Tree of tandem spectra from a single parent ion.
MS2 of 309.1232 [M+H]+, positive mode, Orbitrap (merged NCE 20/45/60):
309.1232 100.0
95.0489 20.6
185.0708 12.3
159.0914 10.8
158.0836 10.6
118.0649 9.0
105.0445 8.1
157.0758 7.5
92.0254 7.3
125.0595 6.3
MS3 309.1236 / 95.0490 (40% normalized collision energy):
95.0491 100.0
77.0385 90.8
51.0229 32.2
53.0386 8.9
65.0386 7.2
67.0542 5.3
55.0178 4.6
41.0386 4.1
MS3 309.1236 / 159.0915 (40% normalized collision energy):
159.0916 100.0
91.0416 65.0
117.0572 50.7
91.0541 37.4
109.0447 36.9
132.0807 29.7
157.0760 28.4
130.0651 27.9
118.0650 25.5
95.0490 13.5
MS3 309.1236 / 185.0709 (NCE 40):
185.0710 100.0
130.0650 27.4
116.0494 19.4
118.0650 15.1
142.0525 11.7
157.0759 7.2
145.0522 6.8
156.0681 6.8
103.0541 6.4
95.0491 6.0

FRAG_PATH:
C18H17N2O3+, minus C12H10N2O2 gives C6H7O+
C18H17N2O3+, minus C8H6O3 gives C10H11N2+
C18H17N2O3+, minus C7H8O2 gives C11H9N2O+
Formula: C18H16N2O3
Smiles: COc1ccc(OC(=O)c2cnn(-c3ccccc3)c2C)cc1
